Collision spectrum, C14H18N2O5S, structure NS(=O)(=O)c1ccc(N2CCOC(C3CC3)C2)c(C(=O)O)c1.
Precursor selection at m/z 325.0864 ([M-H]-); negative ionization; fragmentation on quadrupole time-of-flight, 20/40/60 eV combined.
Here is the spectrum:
- HIGH (>30%): 281.0964 [C13H17N2O3S-]	172.0076 [C6H6NO3S-]
- MID (5-30%): 211.0543 [C9H11N2O2S-]	183.0235 [C7H7N2O2S-]	93.0347 [C6H5O-]	77.9652 [NO2S-]	169.0204 [C7H7NO2S-]	197.0380 [C8H9N2O2S-]	78.9735 [HNO2S-]	156.0126 [C6H6NO2S-]	119.0620	107.0364
